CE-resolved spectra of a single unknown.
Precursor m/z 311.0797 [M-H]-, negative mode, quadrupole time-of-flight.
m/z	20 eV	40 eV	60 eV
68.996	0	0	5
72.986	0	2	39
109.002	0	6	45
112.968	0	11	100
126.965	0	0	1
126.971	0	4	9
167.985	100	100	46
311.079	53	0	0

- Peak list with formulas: 167.985 C3HF3N3S-
- Identify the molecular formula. C10H15F3N4O2S
- In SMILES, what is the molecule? CC(C)(O)C(C)(C)NC(=O)Nc1nnc(C(F)(F)F)s1
